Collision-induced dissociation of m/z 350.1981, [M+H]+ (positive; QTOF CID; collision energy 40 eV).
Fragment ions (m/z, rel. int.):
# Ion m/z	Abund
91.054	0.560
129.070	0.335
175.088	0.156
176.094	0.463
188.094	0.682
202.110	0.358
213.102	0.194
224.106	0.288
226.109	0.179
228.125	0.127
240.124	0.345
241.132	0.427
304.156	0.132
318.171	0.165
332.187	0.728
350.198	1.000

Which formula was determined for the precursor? C20H24N5O+. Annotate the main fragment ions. 332.187 C20H22N5+, 202.110 C10H12N5+, 188.094 C9H10N5+, 176.094 C8H10N5+, 91.054 C7H7+. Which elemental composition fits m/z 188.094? C9H10N5+. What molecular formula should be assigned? C20H23N5O. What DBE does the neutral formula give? 12. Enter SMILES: OCC1(c2ccccc2)CCCN(c2ncnc3c2ncn3C2CC2)C1.
